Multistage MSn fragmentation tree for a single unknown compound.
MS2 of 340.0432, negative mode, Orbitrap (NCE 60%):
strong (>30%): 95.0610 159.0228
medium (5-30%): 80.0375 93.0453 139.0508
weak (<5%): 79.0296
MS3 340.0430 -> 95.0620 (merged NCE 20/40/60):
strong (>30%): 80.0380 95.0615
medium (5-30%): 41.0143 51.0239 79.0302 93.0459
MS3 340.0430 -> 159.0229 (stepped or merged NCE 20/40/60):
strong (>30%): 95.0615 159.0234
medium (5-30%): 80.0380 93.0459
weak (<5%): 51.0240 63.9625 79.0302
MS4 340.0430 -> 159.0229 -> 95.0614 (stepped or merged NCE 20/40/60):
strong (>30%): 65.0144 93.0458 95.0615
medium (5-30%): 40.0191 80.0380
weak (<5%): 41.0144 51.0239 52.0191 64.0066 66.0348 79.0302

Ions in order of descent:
C13H14N3O4S2- -(C8H7NO4S2)-> C5H7N2-
C13H14N3O4S2- -(C8H7NO2S)-> C5H7N2O2S- -(O2S)-> C5H7N2-
So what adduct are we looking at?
[M-H]-
Best-fit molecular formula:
C13H15N3O4S2
Tentative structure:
Cc1c(S(=O)(=O)N2CCc3sccc3C2C(=O)O)cnn1C
